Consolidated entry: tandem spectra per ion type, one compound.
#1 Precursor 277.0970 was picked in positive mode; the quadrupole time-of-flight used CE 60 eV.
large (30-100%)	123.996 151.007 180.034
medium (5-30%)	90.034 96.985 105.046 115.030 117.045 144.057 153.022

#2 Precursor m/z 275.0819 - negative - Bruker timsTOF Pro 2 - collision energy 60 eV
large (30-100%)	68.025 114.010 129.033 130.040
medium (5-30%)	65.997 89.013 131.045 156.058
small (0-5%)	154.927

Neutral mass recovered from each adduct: 276.0897 from 277.0970 as [M+H]+; 276.0892 from 275.0819 as [M-H]-.
1. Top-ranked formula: C12H13ClN6
2. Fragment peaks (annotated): from the [M-H]- precursor, 130.040 C7H4N3-; 129.033 C7H3N3-; 68.025 C2H2N3-
3. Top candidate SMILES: Cc1nc(NCCCn2ccnn2)c(Cl)cc1C#N
